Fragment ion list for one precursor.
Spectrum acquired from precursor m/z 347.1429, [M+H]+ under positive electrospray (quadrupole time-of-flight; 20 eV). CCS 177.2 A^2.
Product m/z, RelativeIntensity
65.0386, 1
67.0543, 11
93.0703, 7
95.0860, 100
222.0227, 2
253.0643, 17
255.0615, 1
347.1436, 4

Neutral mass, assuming [M+H]+: 347.1429 - 1.0073 = 346.1356 Da.
My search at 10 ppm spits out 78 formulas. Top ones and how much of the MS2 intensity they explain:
C11H22N8OS2 -0.5 ppm, 100%
C16H16F2N6O +0.7 ppm, 100%
C18H22N2O3S +1.5 ppm, 100%
C10H18N8O6 +2.0 ppm, 100%
C11H16F6N6 +4.5 ppm, 100%
Coverage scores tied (C18H22N2O3S, C10H18N8O6); formula set to C18H22N2O3S (+1.5 ppm, RDBE 9).
Interpreting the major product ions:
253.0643 C11H13N2O3S+, loss of C7H10
95.0860 C7H11+, loss of C11H12N2O3S
93.0703 C7H9+, loss of C11H14N2O3S
67.0543 C5H7+, loss of C13H16N2O3S
Everything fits N-(dicyclopropylmethyl)-N,2-dimethyl-5-phenyl-1,3-oxazole-4-sulfonamide, C18H22N2O3S, SMILES Cc1nc(S(=O)(=O)N(C)C(C2CC2)C2CC2)c(-c2ccccc2)o1.
